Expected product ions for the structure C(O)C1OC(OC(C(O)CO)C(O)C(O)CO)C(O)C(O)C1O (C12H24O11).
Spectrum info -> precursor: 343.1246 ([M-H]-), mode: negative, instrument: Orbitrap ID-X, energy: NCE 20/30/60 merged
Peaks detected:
Mass | RelativeIntensity (%) | Annotation
---: | ---: | ---:
59.0135 | 100 | C2H3O2-
71.0135 | 37 | C3H3O2-
73.0292 | 3 | C3H5O2-
85.0293 | 6 | C4H5O2-
87.0084 | 2 | C3H3O3-
89.0240 | 60 | C3H5O3-
101.0240 | 29 | C4H5O3-
113.0240 | 17 | C5H5O3-
119.0346 | 16 | C4H7O4-
131.0346 | 5 | C5H7O4-
143.0345 | 11 | C6H7O4-
149.0450 | 4 | C5H9O5-
161.0450 | 11 | C6H9O5-
179.0556 | 36 | C6H11O6-
181.0711 | 4 | C6H13O6-
343.1236 | 28 | C12H23O11-
